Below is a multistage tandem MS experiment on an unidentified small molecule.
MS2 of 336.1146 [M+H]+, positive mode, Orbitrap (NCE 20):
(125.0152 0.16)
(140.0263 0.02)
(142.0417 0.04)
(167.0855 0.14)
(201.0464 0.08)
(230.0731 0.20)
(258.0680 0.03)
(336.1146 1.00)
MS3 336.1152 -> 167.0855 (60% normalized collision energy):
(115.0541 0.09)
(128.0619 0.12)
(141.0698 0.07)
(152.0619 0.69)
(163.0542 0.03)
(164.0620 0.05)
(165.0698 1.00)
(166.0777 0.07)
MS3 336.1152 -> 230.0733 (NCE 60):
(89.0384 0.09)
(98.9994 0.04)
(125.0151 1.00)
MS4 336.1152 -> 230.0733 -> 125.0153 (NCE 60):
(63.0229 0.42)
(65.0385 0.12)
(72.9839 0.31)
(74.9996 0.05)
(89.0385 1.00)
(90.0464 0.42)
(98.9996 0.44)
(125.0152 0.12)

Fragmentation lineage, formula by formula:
C21H19ClNO+ -(C8H8ClNO)-> C13H11+
C21H19ClNO+ -(C7H6O)-> C14H13ClN+ -(C7H7N)-> C7H6Cl+
From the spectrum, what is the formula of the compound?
C21H18ClNO
Can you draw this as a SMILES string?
O=C(NCc1ccccc1Cl)C(c1ccccc1)c1ccccc1
